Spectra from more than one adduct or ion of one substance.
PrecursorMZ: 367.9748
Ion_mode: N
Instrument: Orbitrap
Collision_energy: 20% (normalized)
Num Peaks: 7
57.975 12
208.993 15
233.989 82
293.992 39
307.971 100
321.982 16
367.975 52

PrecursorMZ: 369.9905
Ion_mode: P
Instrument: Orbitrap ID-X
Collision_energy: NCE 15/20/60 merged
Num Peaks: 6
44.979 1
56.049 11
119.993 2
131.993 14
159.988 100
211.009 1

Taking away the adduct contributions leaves 368.9821 from 367.9748 as [M-H]-, 368.9832 from 369.9905 as [M+H]+.
FORMULA	C14H12ClN3OS3
FRAGMENTS	from the [M+H]+ precursor, 159.988 C5H6NOS2+, 131.993 C4H6NS2+, 56.049 C3H6N+
SMILES	O=C(CSC1=NCCS1)Nc1nc(-c2ccc(Cl)cc2)cs1
